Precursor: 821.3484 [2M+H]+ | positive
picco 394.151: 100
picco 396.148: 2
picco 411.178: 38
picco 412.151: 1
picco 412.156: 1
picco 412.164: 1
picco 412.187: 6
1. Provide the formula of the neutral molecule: C20H22N6O4
2. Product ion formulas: 411.178 C20H23N6O4+, 394.151 C20H20N5O4+
3. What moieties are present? amide; imide; urea; benzene ring; pyrazole
4. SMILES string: CC1(c2cccc(C(=O)NCC3CCn4ncc(C(N)=O)c4C3)c2)NC(=O)NC1=O
5. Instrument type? Bruker timsTOF Pro 2
6. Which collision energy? 40 eV
7. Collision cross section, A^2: 264.9
